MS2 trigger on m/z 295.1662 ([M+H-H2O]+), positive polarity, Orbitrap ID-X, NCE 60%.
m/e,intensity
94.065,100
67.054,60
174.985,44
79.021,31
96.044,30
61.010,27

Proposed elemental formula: C16H20N6O. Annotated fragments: 94.065 C6H8N+. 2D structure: Cc1nn(C)c(C)c1-c1cc(C(=O)NCCn2cccc2)[nH]n1.
